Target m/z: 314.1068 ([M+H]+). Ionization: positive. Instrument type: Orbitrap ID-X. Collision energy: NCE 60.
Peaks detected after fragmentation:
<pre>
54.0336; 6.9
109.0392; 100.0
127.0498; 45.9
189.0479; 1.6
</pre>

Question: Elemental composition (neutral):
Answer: C15H15N5OS
Question: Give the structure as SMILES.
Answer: Cc1csc(Nc2ccc(NC(=O)c3ccn(C)n3)cc2)n1
